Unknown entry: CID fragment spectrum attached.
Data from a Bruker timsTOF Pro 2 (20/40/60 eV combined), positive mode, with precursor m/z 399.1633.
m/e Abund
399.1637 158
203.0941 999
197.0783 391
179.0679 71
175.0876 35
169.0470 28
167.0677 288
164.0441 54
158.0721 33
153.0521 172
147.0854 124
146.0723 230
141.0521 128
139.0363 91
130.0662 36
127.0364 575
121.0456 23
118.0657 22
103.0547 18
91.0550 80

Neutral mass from [M+H]+: 399.1633 - 1.0073 = 398.1560 Da.
Mass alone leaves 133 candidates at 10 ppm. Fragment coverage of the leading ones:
C14H20F2N10S -0.2 ppm, 100%
C16H26N6O2S2 +0.4 ppm, 100%
C16H18N10O3 -0.8 ppm, 100%
C18H21F3N4O3 -1.4 ppm, 100%
C21H20F2N4O2 +1.5 ppm, 100%
Peak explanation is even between C21H20F2N4O2 and C16H18N10O3. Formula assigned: C21H20F2N4O2 (+1.5 ppm, RDBE 13).
Main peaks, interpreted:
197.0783 C11H11F2O+, loss of C10H10N4O
167.0677 C10H9F2+, loss of C11H12N4O2
153.0521 C9H7F2+, loss of C12H14N4O2
141.0521 C8H7F2+, loss of C13H14N4O2
127.0364 C7H5F2+, loss of C14H16N4O2
Here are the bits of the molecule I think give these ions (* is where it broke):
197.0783 *C1(c2ccc(F)cc2F)CCOCC1
On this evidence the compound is N-[4-(2,4-difluorophenyl)oxan-4-yl]-2-(4-phenyl-1H-1,2,3-triazol-1-yl)acetamide (C21H20F2N4O2), SMILES O=C(Cn1cc(-c2ccccc2)nn1)NC1(c2ccc(F)cc2F)CCOCC1.
